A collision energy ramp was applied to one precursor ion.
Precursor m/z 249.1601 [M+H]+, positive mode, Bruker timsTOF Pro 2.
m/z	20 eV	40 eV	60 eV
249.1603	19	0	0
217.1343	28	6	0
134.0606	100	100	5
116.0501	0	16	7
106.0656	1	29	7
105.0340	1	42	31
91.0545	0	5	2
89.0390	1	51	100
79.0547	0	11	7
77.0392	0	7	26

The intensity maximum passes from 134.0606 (C8H8NO+) at low energy to 89.0390 (C7H5+) at high energy.
Fragments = 217.1343 C13H17N2O+, 134.0606 C8H8NO+, 116.0501 C8H6N+, 106.0656 C7H8N+, 105.0340 C7H5O+, 89.0390 C7H5+, 79.0547 C6H7+, 77.0392 C6H5+
Formula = C14H20N2O2
Smiles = COCC1CCCN1C(=O)c1ccc(CN)cc1
